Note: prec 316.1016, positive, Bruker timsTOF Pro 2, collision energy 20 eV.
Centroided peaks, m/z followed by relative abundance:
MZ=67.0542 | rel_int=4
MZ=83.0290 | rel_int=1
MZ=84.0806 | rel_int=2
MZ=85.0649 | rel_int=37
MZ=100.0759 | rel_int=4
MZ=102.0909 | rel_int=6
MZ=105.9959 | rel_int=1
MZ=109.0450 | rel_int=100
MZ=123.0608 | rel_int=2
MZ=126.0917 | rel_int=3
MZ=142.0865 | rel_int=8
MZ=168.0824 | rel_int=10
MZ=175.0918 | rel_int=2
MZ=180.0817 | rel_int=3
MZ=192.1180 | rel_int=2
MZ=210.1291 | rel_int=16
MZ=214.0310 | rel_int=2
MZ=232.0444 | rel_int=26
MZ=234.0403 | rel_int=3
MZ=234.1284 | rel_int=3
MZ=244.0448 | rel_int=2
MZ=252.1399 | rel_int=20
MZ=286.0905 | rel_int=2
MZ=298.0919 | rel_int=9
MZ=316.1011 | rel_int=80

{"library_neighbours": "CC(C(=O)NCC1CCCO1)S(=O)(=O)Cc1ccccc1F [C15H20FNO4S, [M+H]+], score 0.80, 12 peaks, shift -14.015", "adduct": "[M+H]+", "neutral_mass": "315.0941", "formula": "C14H18FNO4S", "neutral_losses": "H2O (water) to 298.0919", "groups": "amide, sulfone, benzene ring, aryl fluoride", "smiles": "S(=O)(=O)(CC(=O)NCC1CCCO1)Cc1cccc(F)c1"}
